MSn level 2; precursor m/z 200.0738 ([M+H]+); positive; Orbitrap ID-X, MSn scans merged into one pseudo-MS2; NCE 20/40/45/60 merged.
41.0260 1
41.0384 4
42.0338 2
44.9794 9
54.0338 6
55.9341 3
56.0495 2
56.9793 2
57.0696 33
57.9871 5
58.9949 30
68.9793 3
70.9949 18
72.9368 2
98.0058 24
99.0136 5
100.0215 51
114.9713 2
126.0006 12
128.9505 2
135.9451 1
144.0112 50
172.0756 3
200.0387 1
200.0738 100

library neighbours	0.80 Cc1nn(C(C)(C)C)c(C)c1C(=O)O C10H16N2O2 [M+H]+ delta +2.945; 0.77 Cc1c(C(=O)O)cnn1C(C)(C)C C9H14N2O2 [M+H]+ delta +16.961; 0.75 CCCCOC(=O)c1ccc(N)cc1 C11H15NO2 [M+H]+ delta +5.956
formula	C9H13NO2S
precursor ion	C9H14NO2S+
fragments	144.0112 C5H6NO2S+, 100.0215 C4H6NS+, 57.0696 C4H9+
neutral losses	C4H8 (butene) to 144.0112
diagnostic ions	57.0696 = butyl cation
smiles	CC(C)(C)Cc1ncc(C(=O)O)s1
name	2-(2,2-dimethylpropyl)-1,3-thiazole-5-carboxylic acid
